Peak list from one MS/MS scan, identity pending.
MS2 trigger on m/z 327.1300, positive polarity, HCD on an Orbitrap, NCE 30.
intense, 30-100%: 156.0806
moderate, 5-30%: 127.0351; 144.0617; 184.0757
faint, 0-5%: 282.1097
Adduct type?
[M+H]+
So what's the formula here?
C19H16F2N2O
Translate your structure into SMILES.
O=C(Cc1cccn1-c1ccccc1)NCc1cc(F)ccc1F
Which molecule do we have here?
N-[(2,5-DIFLUOROPHENYL)METHYL]-2-(1-PHENYL-1H-PYRROL-2-YL)ACETAMIDE
